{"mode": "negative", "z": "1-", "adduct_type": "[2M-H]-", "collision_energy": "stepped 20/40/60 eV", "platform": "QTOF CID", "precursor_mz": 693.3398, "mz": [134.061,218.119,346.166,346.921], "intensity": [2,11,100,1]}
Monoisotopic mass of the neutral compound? 347.1733. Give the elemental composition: C19H25NO5. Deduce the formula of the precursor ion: C38H49N2O10-. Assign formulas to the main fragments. 346.166 C19H24NO5-, 218.119 C13H16NO2-. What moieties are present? carboxylic acid; amide; benzene ring; piperidine. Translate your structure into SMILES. O=C(O)c1cccc(CC(=O)N2CCC(OCC3CCCO3)CC2)c1.
